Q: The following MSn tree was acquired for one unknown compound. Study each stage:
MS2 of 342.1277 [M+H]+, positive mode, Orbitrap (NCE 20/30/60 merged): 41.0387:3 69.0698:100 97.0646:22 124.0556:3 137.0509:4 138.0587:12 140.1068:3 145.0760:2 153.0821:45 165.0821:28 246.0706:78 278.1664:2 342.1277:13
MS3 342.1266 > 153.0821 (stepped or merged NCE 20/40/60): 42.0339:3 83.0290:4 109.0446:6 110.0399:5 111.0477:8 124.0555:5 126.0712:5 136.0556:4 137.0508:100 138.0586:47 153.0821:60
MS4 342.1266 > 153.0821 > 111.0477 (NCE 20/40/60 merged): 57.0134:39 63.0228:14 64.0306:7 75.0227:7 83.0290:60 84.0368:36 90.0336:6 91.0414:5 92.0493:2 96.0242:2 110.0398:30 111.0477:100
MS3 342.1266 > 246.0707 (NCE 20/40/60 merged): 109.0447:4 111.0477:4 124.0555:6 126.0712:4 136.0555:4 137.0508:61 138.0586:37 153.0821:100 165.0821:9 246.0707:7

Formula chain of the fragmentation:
C15H21FN3O3S+ -(C7H11NO3S)-> C8H10FN2+ -(C2H4N)-> C6H6FN+
C15H21FN3O3S+ -(C6H8O)-> C9H13FN3O2S+
Formula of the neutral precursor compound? C15H20FN3O3S. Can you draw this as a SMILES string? CN1c2ccc(F)cc2N(CCNC(=O)C2CCCC2)S1(=O)=O.
